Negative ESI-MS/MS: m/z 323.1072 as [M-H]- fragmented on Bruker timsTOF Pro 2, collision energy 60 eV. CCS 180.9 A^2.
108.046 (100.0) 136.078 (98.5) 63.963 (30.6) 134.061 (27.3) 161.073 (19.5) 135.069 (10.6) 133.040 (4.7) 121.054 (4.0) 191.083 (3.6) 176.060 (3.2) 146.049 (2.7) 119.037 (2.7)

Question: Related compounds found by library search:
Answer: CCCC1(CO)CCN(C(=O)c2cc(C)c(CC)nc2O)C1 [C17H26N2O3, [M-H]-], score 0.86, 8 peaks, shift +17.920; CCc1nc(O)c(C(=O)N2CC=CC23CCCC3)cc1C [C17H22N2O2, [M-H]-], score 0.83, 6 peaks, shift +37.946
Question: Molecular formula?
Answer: C15H20N2O4S
Question: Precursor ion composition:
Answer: C15H19N2O4S-
Question: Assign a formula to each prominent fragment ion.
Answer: 136.078 C8H10NO-, 108.046 C6H6NO-, 63.963 O2S-
Question: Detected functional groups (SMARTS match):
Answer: amide; sulfone; pyridine
Question: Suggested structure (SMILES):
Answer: CCc1nc(O)c(C(=O)N2CC(C3CS(=O)(=O)C3)C2)cc1C
